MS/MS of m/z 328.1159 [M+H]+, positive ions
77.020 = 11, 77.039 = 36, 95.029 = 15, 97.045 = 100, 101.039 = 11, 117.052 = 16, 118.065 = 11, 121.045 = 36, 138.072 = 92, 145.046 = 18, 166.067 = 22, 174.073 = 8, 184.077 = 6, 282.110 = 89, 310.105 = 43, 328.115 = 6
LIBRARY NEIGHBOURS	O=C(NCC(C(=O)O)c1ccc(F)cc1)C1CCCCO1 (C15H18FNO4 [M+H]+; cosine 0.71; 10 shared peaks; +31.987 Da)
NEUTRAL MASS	327.1082
FORMULA	C16H16F3NO3
PRECURSOR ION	C16H17F3NO3+
DIAGNOSTIC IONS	77.039 = phenyl
SMILES	O=C(NCC(C(=O)O)c1ccc(F)cc1)C1CC2(C1)CC2(F)F
INSTRUMENT	Bruker timsTOF Pro 2
COLLISION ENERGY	20/40/60 eV combined
CCS	167.1
